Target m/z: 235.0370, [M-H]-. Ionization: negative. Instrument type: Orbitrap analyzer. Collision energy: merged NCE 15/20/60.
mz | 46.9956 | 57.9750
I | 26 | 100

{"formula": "C11H12N2S2", "fragments": "57.9750 CNS-; 46.9956 CH3S-", "rdbe": "7", "np_class": "Alkaloids / Tryptophan alkaloids", "groups": "thiol; thioether; benzene ring; indole", "smiles": "CSC(S)=NCc1c[nH]c2ccccc12", "name": "Brassinin", "reported_from": "Brassica rapa, Raphanus sativus, Brassica oleracea and 2 more"}
